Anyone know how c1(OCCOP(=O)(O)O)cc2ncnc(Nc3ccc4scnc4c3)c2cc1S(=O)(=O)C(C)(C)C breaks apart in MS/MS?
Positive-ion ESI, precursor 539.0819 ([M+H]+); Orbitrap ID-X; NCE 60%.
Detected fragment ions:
>30%	98.984 / 124.999 / 264.046 / 292.042 / 293.049 / 295.011 / 323.006
5-30%	263.038 / 276.046 / 277.054 / 288.046 / 293.008 / 295.065 / 316.042 / 319.065 / 320.018 / 321.026 / 321.081 / 349.021
<5%	339.091
